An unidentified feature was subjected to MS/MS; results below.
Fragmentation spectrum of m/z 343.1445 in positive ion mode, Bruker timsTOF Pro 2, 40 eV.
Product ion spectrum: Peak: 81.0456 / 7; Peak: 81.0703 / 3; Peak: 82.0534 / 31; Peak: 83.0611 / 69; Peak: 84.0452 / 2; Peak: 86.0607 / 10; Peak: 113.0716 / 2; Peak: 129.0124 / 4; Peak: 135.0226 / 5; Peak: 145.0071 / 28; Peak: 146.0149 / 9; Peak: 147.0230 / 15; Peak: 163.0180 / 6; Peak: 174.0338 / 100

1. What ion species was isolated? [M+H]+
2. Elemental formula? C14H22N4O4S
3. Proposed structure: Cn1cnc(S(=O)(=O)NCC(=O)N2CCOCC2CC2CC2)c1
